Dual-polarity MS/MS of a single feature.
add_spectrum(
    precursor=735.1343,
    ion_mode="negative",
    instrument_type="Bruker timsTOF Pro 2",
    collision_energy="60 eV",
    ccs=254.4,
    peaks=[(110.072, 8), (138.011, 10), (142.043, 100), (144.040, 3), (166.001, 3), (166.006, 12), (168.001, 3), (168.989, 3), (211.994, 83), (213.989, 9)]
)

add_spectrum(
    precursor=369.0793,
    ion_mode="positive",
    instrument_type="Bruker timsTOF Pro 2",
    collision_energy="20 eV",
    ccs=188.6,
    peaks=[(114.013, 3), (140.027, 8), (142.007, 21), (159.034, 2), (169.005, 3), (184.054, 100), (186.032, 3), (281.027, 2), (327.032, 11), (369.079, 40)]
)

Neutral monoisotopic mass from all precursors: 368.0708 from 735.1343 as [2M-H]-; 368.0720 from 369.0793 as [M+H]+.
formula	C15H17ClN4O3S
fragments	from the [2M-H]- precursor, 166.006 C8H5ClNO-; 142.043 C7H9ClN-; 138.011 C7H5ClN-; 110.072 C5H8N3-
name	2-(4-chlorophenyl)-2-(2-{[4-(propan-2-yl)-4H-1,2,4-triazol-3-yl]sulfanyl}acetamido)acetic acid
smiles	n1cn(C(C)C)c(SCC(=O)NC(C(=O)O)c2ccc(Cl)cc2)n1
